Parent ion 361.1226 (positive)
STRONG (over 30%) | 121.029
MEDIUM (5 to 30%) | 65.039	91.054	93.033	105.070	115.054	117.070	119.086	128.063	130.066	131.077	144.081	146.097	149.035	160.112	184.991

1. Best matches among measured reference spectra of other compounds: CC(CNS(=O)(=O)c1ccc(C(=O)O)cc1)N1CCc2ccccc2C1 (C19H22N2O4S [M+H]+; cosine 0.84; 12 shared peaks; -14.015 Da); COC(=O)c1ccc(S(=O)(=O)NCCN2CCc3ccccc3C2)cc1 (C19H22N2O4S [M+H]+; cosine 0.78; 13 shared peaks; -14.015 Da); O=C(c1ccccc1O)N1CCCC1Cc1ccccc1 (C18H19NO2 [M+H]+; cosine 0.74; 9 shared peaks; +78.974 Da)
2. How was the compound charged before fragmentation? [M+H]+
3. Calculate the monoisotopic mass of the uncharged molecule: 360.1144
4. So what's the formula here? C18H20N2O4S
5. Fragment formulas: 146.097 C10H12N+, 130.066 C9H8N+, 121.029 C7H5O2+, 117.070 C9H9+, 115.054 C9H7+, 105.070 C8H9+, 91.054 C7H7+, 65.039 C5H5+
6. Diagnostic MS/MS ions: 91.054 = benzyl/tropylium
7. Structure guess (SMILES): O=C(O)c1ccc(S(=O)(=O)NCCN2CCc3ccccc3C2)cc1
8. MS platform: Bruker timsTOF Pro 2
9. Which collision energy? 60 eV
10. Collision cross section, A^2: 186.9
